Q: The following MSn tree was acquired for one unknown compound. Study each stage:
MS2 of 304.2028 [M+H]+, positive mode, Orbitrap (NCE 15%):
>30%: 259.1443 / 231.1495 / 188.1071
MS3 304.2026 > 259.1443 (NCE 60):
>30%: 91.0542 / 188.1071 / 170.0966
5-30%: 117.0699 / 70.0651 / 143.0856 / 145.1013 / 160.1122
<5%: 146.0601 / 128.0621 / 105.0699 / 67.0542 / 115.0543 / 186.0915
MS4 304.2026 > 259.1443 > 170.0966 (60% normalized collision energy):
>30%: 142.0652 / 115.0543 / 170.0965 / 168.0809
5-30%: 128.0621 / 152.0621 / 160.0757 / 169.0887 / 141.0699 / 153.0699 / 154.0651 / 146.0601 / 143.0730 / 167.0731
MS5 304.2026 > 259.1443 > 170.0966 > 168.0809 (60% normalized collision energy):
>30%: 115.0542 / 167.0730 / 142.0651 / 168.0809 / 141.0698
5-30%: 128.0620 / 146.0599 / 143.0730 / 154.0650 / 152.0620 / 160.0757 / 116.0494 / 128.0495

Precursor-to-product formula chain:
C17H26N3O2+ -(C2H7N)-> C15H19N2O2+ -(C3H7NO2)-> C12H12N+ -(H2)-> C12H10N+
Formula: C17H25N3O2
Smiles: CC(NC(=O)N1CCCC1Cc1ccccc1)C(=O)N(C)C
